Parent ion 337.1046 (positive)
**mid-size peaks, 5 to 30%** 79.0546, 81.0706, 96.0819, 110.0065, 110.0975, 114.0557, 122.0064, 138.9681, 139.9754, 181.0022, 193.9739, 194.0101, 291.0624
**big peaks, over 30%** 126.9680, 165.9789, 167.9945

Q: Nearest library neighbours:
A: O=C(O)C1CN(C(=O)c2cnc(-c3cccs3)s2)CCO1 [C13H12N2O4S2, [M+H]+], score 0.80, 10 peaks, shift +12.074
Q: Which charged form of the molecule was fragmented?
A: [M+H]+
Q: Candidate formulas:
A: C9H18ClN8O2P (-1.7 ppm), C16H20N2O2S2 (+2.1 ppm), C16H12F4N4 (-7.4 ppm), C16H17FN2O3S (+8.7 ppm); 90 CHNOPSFCl formulas within 10 ppm
Q: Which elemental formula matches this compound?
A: C16H20N2O2S2
Q: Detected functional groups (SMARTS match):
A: amide; alcohol; piperidine; thiophene; thiazole
Q: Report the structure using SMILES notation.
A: CCC1(CO)CCN(C(=O)c2cnc(-c3ccsc3)s2)CC1
Q: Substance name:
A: {4-ethyl-1-[2-(thiophen-3-yl)-1,3-thiazole-5-carbonyl]piperidin-4-yl}methanol
Q: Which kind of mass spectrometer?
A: Bruker timsTOF Pro 2
Q: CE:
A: 60 eV
Q: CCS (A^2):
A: 184.1
